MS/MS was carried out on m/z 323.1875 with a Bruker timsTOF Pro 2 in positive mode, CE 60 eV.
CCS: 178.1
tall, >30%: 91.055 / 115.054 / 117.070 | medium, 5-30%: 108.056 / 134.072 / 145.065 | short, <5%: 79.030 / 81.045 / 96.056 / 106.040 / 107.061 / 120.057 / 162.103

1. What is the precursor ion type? [M+H]+
2. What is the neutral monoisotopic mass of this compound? 322.1794
3. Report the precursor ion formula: C19H23N4O+
4. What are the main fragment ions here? 117.070 C9H9+, 115.054 C9H7+, 91.055 C7H7+
5. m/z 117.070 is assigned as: C9H9+
6. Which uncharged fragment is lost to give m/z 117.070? C10H14N4O
7. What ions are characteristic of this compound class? 91.055 = benzyl/tropylium
8. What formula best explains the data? C19H22N4O
9. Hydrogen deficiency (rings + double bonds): 11
10. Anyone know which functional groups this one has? amide; aniline nitrogen; benzene ring; piperidine; pyrimidine
11. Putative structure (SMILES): O=C(NC1CCCN(c2ncccn2)C1)c1cccc2c1CCC2
